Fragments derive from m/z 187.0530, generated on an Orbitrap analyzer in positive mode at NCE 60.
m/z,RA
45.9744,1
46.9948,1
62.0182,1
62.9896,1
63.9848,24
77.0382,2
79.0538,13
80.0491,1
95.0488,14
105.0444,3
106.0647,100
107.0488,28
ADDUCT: [M+H]+
FORMULA: C7H10N2O2S
CLASS: Benzene and substituted derivatives / Benzenesulfonamides
NAME: mafenide
SMILES: NCc1ccc(S(N)(=O)=O)cc1
